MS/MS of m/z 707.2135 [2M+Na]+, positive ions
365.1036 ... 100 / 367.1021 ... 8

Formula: C19H19ClN2O2
Instrument: Bruker timsTOF Pro 2
Collision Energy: 40 eV
Ccs: 256.4
